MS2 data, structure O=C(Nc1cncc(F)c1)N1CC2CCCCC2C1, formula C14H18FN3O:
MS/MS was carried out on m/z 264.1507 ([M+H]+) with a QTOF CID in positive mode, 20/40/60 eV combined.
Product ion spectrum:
30-100%: m/z 139.031, 264.151
5-30%: m/z 96.025, 126.129
0-5%: m/z 84.025
Collision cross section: 167.2
